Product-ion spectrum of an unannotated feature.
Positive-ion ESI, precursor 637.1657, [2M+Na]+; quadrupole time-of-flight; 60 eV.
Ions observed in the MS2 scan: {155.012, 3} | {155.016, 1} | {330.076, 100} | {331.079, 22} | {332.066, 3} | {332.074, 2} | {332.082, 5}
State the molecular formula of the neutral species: C15H17NO4S. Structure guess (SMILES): Cc1cccc2cc(C(=O)NC3(C)CCS(=O)(=O)C3)oc12. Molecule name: 7-methyl-N-(3-methyl-1,1-dioxo-1lambda6-thiolan-3-yl)-1-benzofuran-2-carboxamide.
